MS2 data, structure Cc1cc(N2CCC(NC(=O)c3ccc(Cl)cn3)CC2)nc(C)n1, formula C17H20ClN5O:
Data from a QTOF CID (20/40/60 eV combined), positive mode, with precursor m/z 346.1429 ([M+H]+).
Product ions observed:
mz,intensity,formula
346.1435,100,C17H21ClN5O+
136.0874,72,C7H10N3+
233.1402,42,C12H17N4O+
190.1344,36,C11H16N3+
162.1031,12,C9H12N3+
107.0609,12,C6H7N2+
111.9954,6,C5H3ClN+
139.9900,3,C6H3ClNO+
124.0873,3,C6H10N3+
139.0063,2,C6H4ClN2+
